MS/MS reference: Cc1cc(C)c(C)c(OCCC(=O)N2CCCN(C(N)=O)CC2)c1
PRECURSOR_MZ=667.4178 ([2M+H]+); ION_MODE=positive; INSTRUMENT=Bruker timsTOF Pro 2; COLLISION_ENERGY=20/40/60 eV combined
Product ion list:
101.108 77
127.088 26
144.114 21
155.118 57
181.098 35
183.114 37
198.125 195
217.087 32
291.206 110
317.186 258
334.212 999
CCS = 242.1
